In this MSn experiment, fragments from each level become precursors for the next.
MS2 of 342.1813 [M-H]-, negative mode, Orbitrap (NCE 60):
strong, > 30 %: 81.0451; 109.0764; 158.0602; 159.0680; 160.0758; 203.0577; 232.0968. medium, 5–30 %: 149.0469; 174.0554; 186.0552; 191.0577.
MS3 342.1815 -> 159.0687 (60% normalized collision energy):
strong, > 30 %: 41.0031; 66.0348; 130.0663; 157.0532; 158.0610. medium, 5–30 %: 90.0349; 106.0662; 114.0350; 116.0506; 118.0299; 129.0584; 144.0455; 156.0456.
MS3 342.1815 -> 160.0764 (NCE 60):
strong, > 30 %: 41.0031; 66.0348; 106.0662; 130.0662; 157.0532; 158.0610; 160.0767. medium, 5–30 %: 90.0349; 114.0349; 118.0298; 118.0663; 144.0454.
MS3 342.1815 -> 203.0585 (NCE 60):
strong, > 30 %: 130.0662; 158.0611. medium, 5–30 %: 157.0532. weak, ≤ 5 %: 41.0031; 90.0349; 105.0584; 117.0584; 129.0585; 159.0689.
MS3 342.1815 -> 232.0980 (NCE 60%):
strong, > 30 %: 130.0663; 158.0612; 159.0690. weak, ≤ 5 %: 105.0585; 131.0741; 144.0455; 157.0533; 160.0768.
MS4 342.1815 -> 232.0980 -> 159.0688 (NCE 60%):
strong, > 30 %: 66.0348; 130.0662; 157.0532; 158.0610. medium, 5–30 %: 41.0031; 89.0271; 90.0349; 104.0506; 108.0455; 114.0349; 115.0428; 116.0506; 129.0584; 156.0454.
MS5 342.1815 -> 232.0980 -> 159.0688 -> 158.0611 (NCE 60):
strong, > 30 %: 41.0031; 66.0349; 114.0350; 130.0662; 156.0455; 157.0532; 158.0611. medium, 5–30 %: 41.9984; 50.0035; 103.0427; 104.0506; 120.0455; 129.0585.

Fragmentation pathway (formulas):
C19H24N3O3- -(C9H15N2O2)-> C10H9NO-
C19H24N3O3- -(C9H14N2O2)-> C10H10NO-
C19H24N3O3- -(C8H15N2)-> C11H9NO3-
C19H24N3O3- -(C6H10N2)-> C13H14NO3- -(C3H5O2)-> C10H9NO- -(H)-> C10H8NO-
formula	C19H25N3O3
smiles	CCOC(=O)C1=C(C)NC2=C(C(=O)CCC2)C1c1cnn(CC)c1C
